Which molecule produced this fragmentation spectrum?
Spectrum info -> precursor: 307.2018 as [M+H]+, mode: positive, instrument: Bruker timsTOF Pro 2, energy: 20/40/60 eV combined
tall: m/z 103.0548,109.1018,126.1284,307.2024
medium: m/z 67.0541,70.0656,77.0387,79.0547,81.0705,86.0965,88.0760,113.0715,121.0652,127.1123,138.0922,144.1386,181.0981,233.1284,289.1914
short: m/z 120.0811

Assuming [M+H]+, what neutral mass results? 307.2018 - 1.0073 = 306.1945 Da.
My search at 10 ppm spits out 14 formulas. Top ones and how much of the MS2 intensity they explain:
C17H26N2O3 +0.6 ppm, 100%
C10H26N8OS -1.6 ppm, 79%
C12H27ClN6O +3.4 ppm, 76%
C13H22N8O +9.4 ppm, 94%
Flag: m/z 181.0981 has no C13H22N8O-derived formula; C17H26N2O3 gives C9H13N2O2+.
C17H26N2O3 explains the most fragment signal, so it is taken as the formula (+0.6 ppm, 6 rings plus double bonds).
Proposed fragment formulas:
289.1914 C17H25N2O2+, loss of water (H2O)
181.0981 C9H13N2O2+, loss of C8H14O
126.1284 C8H16N+, loss of C9H11NO3
121.0652 C8H9O+, loss of C9H18N2O2
109.1018 C8H13+, loss of C9H14N2O3
103.0548 C8H7+, loss of C9H20N2O3
88.0760 C4H10NO+, loss of C13H17NO2
86.0965 C5H12N+, loss of C12H15NO3
70.0656 C4H8N+, loss of C13H19NO3
Candidate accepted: CC1(C)CC(NC(=O)NC(CO)c2ccccc2)C(C)(C)O1, C17H26N2O3.
